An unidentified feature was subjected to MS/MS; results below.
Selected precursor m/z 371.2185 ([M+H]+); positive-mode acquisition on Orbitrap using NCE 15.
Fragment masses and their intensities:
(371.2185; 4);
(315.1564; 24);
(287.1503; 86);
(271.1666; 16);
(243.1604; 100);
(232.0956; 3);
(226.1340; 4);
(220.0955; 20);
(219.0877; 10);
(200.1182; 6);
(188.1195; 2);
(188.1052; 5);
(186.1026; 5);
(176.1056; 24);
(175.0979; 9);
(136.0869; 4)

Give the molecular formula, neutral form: C19H26N6O2. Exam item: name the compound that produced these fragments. tert-butyl 4-[6-(4-cyclopropyl-1H-1,2,3-triazol-1-yl)pyridin-2-yl]piperazine-1-carboxylate. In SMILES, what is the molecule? CC(C)(C)OC(=O)N1CCN(c2cccc(-n3cc(C4CC4)nn3)n2)CC1.
